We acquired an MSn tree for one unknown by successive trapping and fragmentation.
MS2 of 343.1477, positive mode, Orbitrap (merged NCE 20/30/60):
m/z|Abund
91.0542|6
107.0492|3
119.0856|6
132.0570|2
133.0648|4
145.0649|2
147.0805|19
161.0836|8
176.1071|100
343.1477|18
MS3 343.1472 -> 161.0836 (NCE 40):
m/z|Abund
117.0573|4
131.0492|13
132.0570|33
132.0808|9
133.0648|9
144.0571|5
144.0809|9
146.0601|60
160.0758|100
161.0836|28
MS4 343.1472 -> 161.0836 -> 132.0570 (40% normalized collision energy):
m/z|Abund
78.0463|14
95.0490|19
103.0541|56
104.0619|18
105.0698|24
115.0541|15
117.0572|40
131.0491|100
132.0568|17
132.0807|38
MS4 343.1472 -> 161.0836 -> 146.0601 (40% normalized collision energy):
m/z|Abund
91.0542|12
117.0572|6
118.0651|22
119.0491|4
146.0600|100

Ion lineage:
C19H23N2O2S+ -(C9H12NOS)-> C10H11NO+ -(CH3N)-> C9H8O+
C19H23N2O2S+ -(C9H12NOS)-> C10H11NO+ -(CH3)-> C9H8NO+
- Which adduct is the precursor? [M+H]+
- What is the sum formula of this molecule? C19H22N2O2S
- Molecular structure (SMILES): CSc1cccc(NC(=O)CN2CCc3ccc(O)cc3CC2)c1
